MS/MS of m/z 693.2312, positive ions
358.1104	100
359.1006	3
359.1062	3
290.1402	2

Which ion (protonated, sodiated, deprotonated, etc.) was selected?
[2M+Na]+
Which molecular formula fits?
C12H16F3N5O3
From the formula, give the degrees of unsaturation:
6
MS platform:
Bruker timsTOF Pro 2
CE:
20/40/60 eV combined
